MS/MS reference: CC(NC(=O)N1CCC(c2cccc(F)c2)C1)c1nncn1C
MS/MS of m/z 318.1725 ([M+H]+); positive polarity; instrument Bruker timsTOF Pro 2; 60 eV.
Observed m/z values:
- w 0-5%: 153.078 [C6H9N4O+], 147.060 [C10H8F+], 133.046 [C9H6F+], 83.060 [C4H7N2+]
- m 5-30%: 149.077 [C10H10F+], 134.052 [C9H7F+], 129.070 [C10H9+], 84.056 [C3H6N3+], 82.040 [C3H4N3+], 69.045 [C3H5N2+]
- s 30-100%: 110.072 [C5H8N3+], 109.045 [C7H6F+]
